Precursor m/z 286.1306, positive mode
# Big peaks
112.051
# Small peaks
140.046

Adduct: [M+H]+
Neutral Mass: 285.1226
Formula: C14H15N5O2
Fragments: 112.051 C4H6N3O+
Groups: benzene ring
Smiles: CCc1ccc(-c2noc(Cn3ncn(C)c3=O)n2)cc1
Name: 1-{[3-(4-ethylphenyl)-1,2,4-oxadiazol-5-yl]methyl}-4-methyl-4,5-dihydro-1H-1,2,4-triazol-5-one
Instrument: Bruker timsTOF Pro 2
Collision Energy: 20 eV
Ccs: 166.1
